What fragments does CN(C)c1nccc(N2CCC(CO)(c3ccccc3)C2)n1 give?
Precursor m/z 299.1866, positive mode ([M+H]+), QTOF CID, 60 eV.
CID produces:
LARGE [over 30%] at m/z 122.072 [C6H8N3+]	151.098 [C7H11N4+].
MEDIUM [5 to 30%] at m/z 91.055 [C7H7+]	95.061	175.098 [C9H11N4+]	267.161 [C16H19N4+].
CCS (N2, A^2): 173.3
